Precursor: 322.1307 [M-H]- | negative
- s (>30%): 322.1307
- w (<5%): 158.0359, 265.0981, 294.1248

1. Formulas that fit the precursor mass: C17H17N5O2 (-0.8 ppm), C10H22F4N3O2P (-1.9 ppm), C14H23F2NO3S (+4.0 ppm), C14H18FN5O3 (-4.3 ppm); 17 CHNOPSFCl formulas within 5 ppm
2. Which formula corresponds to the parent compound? C17H17N5O2
3. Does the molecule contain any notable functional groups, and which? amide; methoxy; benzene ring
4. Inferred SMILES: COC(C(=O)Nc1cccc(-c2nnnn2C)c1)c1ccccc1
5. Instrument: Orbitrap ID-X
6. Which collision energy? 20% (normalized)
